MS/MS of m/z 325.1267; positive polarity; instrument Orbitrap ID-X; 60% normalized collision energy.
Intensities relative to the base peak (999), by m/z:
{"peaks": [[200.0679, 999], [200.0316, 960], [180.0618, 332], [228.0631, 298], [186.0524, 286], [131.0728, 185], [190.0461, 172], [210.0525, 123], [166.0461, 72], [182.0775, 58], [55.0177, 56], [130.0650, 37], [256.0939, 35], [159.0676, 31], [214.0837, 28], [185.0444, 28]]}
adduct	[M+H]+
formula	C15H15F3N4O
smiles	O=C(CCn1ccnn1)N1CCCc2cc(C(F)(F)F)ccc21
